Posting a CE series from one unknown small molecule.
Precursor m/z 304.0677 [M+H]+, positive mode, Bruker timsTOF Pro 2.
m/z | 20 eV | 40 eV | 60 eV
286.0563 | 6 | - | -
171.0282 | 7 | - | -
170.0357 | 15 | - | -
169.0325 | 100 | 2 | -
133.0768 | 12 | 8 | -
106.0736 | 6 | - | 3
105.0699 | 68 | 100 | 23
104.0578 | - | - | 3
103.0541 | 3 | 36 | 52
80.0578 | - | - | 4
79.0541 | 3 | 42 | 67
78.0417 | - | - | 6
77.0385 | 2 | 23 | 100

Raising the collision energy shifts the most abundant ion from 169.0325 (C8H9O2S+) to 77.0385 (C6H5+).
{"formula": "C12H17NO4S2", "smiles": "c1cc(CC)ccc1S(=O)(=O)NC1CCS(=O)(=O)C1"}
